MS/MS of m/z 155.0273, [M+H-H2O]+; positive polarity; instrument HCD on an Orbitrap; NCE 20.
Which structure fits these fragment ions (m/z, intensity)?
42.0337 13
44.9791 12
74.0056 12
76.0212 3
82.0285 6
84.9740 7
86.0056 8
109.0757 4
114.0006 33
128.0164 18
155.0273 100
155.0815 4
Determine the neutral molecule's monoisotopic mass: 172.0306
Precursor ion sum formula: C6H7N2OS+
Interpreted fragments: 128.0164 C5H6NOS+; 114.0006 C4H4NOS+; 86.0056 C3H4NS+
Label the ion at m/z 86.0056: C3H4NS+
Which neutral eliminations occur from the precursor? CHN (hydrogen cyanide) to 128.0164; C2H3N (acetonitrile) to 114.0006
Empirical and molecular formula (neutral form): C6H8N2O2S
Determine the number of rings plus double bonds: 4
What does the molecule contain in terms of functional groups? carboxylic acid, aniline nitrogen
Elucidated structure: CNc1snc(C)c1C(=O)O
What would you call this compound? 3-methyl-5-(methylamino)-1,2-thiazole-4-carboxylic acid
